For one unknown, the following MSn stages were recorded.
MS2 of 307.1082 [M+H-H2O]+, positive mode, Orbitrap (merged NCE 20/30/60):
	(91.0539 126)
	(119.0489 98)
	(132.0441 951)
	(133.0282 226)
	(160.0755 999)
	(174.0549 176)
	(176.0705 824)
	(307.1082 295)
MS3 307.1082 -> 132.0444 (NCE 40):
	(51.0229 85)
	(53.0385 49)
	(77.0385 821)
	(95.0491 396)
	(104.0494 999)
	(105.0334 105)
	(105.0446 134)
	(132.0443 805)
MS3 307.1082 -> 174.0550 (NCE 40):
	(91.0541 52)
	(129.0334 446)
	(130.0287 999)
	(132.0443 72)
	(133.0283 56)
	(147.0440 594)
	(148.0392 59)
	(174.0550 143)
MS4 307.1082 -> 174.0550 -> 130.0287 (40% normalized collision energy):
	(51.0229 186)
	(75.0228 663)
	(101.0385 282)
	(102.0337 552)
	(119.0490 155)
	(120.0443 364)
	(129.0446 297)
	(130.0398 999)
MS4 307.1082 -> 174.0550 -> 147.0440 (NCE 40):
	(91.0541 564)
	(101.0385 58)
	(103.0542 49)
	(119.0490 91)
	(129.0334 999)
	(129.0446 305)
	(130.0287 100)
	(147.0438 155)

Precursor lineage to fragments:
C18H15N2O3+ -(C10H9NO2)-> C8H6NO+
C18H15N2O3+ -(C8H7NO)-> C10H8NO2+ -(C2H4O)-> C8H4NO+
C18H15N2O3+ -(C8H7NO)-> C10H8NO2+ -(CHN)-> C9H7O2+
{"formula": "C18H16N2O4", "smiles": "C1(=O)c2ccccc2C(O)N1CCN1C(=O)c2ccccc2C1O"}
